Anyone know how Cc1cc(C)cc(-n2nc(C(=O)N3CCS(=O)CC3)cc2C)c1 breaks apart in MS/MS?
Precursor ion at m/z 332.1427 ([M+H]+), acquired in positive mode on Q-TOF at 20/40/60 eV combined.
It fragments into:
+++ >30% at m/z 213.1031 [C13H13N2O+].
++ 5-30% at m/z 155.0611	169.0768 [C11H9N2+]	170.0843 [C11H10N2+]	332.1434 [C17H22N3O2S+].
+ <5% at m/z 115.0549	143.0734	144.0813	314.1329 [C17H20N3OS+].
Collision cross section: 180.0
